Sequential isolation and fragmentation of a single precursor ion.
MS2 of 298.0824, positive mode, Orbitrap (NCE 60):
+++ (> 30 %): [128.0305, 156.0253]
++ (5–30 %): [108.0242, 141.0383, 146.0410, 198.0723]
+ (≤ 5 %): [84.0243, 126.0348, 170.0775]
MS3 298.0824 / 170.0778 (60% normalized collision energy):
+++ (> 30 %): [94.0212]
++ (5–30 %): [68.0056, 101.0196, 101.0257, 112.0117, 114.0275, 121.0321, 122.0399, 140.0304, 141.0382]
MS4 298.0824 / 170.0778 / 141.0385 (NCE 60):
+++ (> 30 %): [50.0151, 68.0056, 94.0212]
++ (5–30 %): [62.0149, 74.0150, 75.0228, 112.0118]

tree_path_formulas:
C13H14F2N3OS+, minus C4H4N2OS gives C9H10F2N+, minus C2H5 gives C7H5F2N+
1. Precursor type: [M+H]+
2. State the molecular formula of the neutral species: C13H13F2N3OS
3. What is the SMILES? CCCNc1c(F)cc(C(=O)Nc2nccs2)cc1F
